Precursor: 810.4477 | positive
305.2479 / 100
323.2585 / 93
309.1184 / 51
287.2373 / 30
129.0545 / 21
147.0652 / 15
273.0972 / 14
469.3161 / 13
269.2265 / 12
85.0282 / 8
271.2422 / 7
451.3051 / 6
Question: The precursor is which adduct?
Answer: [M+NH4]+
Question: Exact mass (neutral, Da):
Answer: 792.4144
Question: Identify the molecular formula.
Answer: C38H64O17
Question: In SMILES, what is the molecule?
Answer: CC1(C(CO)OC2OC(CO)C(O)C(O)C2O)CCC2C(=CCC3C(C)(C)C(OC4OC(CO)C(OC5OC(C)C(O)C(O)C5O)C(O)C4O)CCC23C)C1
Question: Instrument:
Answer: Orbitrap ID-X
Question: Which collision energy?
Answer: NCE 15
